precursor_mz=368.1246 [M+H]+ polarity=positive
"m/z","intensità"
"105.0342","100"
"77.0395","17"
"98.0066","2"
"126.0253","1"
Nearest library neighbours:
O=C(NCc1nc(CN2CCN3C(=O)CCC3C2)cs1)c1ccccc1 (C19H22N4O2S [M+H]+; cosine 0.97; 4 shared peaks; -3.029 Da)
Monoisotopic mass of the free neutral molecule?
367.1166
Which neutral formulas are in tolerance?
C17H19F2N3O2S (+2.0 ppm), C17H14FN7O2 (-5.4 ppm), C19H20ClF2NO2 (+6.2 ppm); 107 CHNOPSFCl formulas within 10 ppm
Give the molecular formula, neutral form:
C17H19F2N3O2S
Fragment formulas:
77.0395 C3H6FO+
Canonical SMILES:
O=C(NCc1nc(CN2CCOC(C(F)F)C2)cs1)c1ccccc1
Instrument:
Bruker timsTOF Pro 2
Which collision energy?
60 eV
CCS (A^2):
176.7
